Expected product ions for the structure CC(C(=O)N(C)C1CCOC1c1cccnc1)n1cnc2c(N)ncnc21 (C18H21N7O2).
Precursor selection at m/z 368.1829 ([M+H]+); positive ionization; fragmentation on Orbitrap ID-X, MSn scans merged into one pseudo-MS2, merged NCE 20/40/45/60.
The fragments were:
strong (>30%): 148.076 [C9H10NO+] 162.077 [C7H8N5+] 368.182 [C18H22N7O2+]
medium (5-30%): 70.065 [C4H8N+] 80.049 [C5H6N+] 92.049 [C6H6N+] 120.081 [C8H10N+] 135.067 136.062 [C5H6N5+] 145.051 [C7H5N4+] 161.107 [C10H13N2+]
weak (<5%): 79.042 [C5H5N+] 92.024 106.029 [C6H4NO+] 108.056 118.040 118.065 [C8H8N+] 130.065 [C9H8N+] 163.062 177.102 [C10H13N2O+]
